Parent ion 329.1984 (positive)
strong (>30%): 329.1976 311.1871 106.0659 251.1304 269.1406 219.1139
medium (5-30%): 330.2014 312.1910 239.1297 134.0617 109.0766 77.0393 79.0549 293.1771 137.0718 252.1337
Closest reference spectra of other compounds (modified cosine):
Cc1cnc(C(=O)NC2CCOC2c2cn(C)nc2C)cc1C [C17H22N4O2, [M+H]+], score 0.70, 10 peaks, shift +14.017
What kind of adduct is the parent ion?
[M+H]+
Assigned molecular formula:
C18H24N4O2
Can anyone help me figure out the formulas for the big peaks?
311.1871 C18H23N4O+, 269.1406 C15H17N4O+, 251.1304 C15H15N4+, 239.1297 C14H15N4+, 219.1139 C12H15N2O2+, 134.0617 C8H8NO+, 109.0766 C6H9N2+, 106.0659 C7H8N+
Any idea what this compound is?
rac-4,5-dimethyl-N-[(2R,3R)-2-[1-(propan-2-yl)-1H-pyrazol-5-yl]oxolan-3-yl]pyridine-2-carboxamide
Annotated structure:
Cc1cnc(C(=O)NC2CCOC2c2ccnn2C(C)C)cc1C
Instrument:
Bruker timsTOF Pro 2
Collision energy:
20/40/60 eV combined
